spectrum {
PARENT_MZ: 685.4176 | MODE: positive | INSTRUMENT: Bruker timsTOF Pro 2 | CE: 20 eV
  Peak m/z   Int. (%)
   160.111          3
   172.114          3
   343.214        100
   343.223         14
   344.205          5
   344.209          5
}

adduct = [2M+H]+
formula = C19H26N4O2
smiles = c1(N(C)CC2CCN(Cc3ccccc3)C2)cc(=O)n(C)c(=O)n1C
